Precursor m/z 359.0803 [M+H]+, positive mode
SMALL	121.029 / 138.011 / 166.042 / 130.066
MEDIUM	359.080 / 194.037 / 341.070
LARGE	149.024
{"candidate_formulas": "C8H19Cl2F3N6S (+2.6 ppm), C18H15ClN2O4 (+2.8 ppm), C10H16ClF5N2O4 (+3.2 ppm), C18H12F2N2O4 (-9.7 ppm); 133 CHNOPSFCl formulas within 10 ppm", "formula": "C18H15ClN2O4", "smiles": "O=C(NC1CCN(c2ccc(Cl)cc2)C1=O)c1cccc2c1OCO2", "instrument": "Bruker timsTOF Pro 2", "collision_energy": "20/40/60 eV combined"}
